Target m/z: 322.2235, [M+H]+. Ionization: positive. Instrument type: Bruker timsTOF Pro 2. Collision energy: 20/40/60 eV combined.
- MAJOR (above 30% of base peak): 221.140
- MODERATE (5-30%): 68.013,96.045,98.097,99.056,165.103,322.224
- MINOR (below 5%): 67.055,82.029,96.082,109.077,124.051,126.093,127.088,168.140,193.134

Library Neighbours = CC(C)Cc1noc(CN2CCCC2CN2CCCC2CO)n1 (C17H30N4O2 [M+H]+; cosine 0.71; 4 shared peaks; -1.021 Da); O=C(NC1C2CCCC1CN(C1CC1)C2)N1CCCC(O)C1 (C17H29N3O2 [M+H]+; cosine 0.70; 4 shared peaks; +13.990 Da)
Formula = C16H27N5O2
Precursor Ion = C16H28N5O2+
Fragments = 221.140 C11H17N4O+, 165.103 C9H13N2O+, 98.097 C6H12N+, 96.045 C5H6NO+, 68.013 C3H2NO+
Rdbe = 6
Smiles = c1(C(=O)N(C)C2CCCC2N2CCC(OC)C2)cnnn1CC
